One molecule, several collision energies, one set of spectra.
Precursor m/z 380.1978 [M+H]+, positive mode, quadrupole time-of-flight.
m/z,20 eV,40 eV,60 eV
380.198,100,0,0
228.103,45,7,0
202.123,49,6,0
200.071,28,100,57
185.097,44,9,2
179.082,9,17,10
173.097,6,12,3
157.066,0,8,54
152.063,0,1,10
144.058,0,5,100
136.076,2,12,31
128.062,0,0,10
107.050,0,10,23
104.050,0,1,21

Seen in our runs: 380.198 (C22H26N3O3+) tops the low-energy scan, 144.058 (C8H6N3+) tops the high-energy scan.
{"fragments": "228.103 C14H14NO2+, 202.123 C13H16NO+, 200.071 C12H10NO2+, 185.097 C13H13O+, 179.082 C9H11N2O2+, 173.097 C12H13O+, 157.066 C11H9O+, 152.063 C12H8+", "formula": "C22H25N3O3", "smiles": "COc1ncccc1CCNC(=O)N1CCC2(C=Cc3ccccc3O2)CC1"}
